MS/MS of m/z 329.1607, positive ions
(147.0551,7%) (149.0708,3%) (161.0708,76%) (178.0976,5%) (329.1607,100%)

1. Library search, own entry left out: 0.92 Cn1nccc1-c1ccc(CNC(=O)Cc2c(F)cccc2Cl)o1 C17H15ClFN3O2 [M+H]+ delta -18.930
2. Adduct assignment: [M+H]+
3. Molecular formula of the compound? C17H20N4O3
4. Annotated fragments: 178.0976 C9H12N3O+, 161.0708 C9H9N2O+, 149.0708 C8H9N2O+, 147.0551 C8H7N2O+
5. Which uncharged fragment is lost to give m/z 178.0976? C8H9NO2
6. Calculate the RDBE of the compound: 10
7. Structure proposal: Cc1noc(C)c1CCC(=O)NCc1ccc(-c2ccnn2C)o1
8. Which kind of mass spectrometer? Orbitrap ID-X
9. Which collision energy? NCE 20%
